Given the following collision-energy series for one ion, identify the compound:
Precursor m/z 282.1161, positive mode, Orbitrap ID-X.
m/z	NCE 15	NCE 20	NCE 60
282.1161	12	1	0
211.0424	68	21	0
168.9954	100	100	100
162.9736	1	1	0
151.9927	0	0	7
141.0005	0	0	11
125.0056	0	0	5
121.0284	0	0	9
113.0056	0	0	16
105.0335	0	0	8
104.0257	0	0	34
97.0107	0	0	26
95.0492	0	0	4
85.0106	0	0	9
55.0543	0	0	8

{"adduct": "[M+H]+", "fragments": "211.0424 C10H11O3S+; 168.9954 C7H5O3S+; 141.0005 C6H5O2S+; 113.0056 C5H5OS+; 104.0257 C7H4O+; 97.0107 C5H5S+", "formula": "C14H19NO3S", "smiles": "CC(C)S(=O)(=O)c1ccccc1C(=O)NC1CCC1"}
